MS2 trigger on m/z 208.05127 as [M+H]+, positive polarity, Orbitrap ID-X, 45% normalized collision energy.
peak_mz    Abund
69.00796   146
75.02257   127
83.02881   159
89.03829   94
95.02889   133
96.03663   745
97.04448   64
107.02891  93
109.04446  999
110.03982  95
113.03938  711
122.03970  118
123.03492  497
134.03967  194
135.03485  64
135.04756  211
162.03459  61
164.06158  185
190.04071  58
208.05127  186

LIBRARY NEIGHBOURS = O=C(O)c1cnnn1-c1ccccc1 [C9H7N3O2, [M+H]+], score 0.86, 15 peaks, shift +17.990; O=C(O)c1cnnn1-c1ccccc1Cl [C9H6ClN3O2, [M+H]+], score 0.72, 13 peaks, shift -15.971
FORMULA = C9H6FN3O2
NEUTRAL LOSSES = CO2 (carbon dioxide) to 164.06158
GROUPS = carboxylic acid; benzene ring; aryl fluoride
SMILES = O=C(O)c1cnnn1-c1cccc(F)c1
